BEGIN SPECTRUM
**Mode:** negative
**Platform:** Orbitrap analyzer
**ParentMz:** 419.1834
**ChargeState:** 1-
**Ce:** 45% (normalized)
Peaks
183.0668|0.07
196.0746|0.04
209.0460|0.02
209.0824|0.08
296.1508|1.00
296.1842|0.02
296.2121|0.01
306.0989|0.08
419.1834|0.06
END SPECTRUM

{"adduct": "[M-H]-", "neutral_mass": "420.1910", "formula": "C22H24N6O3", "fragments": "306.0989 C16H12N5O2-, 296.1508 C16H18N5O-, 209.0824 C12H9N4-, 183.0668 C10H7N4-", "smiles": "Nc1c(C(=O)NCc2ccco2)c2nc3ccccc3nc2n1CCN1CCOCC1"}
